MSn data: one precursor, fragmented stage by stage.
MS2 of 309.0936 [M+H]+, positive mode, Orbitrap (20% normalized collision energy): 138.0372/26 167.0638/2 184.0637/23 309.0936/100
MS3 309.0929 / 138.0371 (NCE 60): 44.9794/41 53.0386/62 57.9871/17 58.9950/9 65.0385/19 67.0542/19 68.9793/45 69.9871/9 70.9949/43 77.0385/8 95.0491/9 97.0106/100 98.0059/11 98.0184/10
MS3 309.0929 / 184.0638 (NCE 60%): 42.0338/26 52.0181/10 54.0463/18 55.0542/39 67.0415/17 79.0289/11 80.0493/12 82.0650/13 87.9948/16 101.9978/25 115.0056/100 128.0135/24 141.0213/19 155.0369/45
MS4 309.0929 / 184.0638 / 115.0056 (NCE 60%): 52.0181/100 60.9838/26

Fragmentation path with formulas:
C14H18ClN4S+, minus C7H10ClN3 gives C7H8NS+
C14H18ClN4S+, minus C6H7NS gives C8H11ClN3+, minus C4H7N gives C4H4ClN2+
{"formula": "C14H17ClN4S", "smiles": "Clc1cnn(CC2CN(Cc3nc4c(s3)CCC4)C2)c1"}
